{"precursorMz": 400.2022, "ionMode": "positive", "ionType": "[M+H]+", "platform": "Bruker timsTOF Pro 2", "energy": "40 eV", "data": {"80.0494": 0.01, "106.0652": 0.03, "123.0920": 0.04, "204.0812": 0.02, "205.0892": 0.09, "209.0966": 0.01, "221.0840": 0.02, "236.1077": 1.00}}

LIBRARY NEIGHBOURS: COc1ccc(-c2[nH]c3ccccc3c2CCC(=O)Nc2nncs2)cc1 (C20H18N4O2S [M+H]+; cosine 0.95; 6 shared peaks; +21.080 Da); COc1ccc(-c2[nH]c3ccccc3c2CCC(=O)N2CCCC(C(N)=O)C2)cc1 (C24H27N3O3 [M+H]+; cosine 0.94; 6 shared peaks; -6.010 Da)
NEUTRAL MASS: 399.1947
CANDIDATE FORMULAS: C25H25N3O2 (+0.6 ppm), C12H24F3N9O3 (-1.2 ppm), C19H31Cl2N5 (-1.8 ppm), C19H30ClN3O4 (+6.1 ppm); 77 CHNOPSFCl formulas within 10 ppm
FORMULA: C25H25N3O2
GROUPS: amide; methoxy; benzene ring; pyridine; indole
SMILES: COc1ccc(-c2[nH]c3ccccc3c2CCC(=O)NC(C)c2ccncc2)cc1
